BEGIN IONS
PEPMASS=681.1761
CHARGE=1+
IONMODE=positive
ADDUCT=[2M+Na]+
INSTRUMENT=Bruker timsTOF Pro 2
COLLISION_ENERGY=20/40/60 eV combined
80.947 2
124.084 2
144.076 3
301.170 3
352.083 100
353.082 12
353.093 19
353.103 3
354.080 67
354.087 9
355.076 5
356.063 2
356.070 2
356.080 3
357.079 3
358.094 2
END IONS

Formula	C16H21Cl2NO2
Name	2,4-dichloro-N-(1-cyclohexyl-3-hydroxypropyl)benzamide
Smiles	O=C(NC(CCO)C1CCCCC1)c1ccc(Cl)cc1Cl
